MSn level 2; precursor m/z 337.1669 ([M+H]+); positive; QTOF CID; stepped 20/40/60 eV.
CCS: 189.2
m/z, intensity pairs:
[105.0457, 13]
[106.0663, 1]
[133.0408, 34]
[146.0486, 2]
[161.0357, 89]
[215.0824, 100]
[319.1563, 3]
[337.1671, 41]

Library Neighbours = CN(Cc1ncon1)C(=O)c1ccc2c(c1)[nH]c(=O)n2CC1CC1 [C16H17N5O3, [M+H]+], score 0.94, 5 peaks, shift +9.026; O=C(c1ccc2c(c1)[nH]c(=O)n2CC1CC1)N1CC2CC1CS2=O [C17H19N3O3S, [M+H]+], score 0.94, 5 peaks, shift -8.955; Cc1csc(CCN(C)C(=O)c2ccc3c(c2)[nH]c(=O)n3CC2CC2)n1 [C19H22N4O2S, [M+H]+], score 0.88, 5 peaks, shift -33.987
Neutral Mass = 336.1586
Formula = C19H20N4O2
Fragments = 215.0824 C12H11N2O2+, 161.0357 C8H5N2O2+, 133.0408 C7H5N2O+, 105.0457 C6H5N2+
Groups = amide, benzene ring, pyridine, imidazole
Smiles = Cc1cccc(CNC(=O)c2ccc3c(c2)[nH]c(=O)n3CC2CC2)n1
Name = 1-(cyclopropylmethyl)-N-[(6-methylpyridin-2-yl)methyl]-2-oxo-2,3-dihydro-1H-1,3-benzodiazole-5-carboxamide
